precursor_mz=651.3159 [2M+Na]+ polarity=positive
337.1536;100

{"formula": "C18H22N2O3", "instrument": "Bruker timsTOF Pro 2", "collision_energy": "20 eV", "ccs": "248.5"}
